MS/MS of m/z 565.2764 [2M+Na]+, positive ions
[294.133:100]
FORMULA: C14H17N5O
INSTRUMENT: Bruker timsTOF Pro 2
COLLISION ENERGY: 20 eV
CCS: 241.4
